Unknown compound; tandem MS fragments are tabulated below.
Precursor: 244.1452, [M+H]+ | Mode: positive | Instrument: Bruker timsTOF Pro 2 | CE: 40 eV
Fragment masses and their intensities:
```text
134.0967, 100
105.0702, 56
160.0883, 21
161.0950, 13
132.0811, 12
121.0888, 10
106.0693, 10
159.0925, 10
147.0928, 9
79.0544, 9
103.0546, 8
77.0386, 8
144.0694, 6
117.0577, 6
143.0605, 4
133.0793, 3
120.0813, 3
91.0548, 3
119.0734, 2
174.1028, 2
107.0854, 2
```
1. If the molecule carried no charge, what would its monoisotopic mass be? 243.1372
2. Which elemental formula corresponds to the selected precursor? C14H18N3O+
3. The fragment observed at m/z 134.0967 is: C9H12N+
4. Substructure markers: 77.0386 = phenyl
5. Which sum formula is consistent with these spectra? C14H17N3O
6. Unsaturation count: 8
7. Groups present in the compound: aniline nitrogen, benzene ring
8. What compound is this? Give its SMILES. Cc1cccc(C)c1NCc1noc(C2CC2)n1
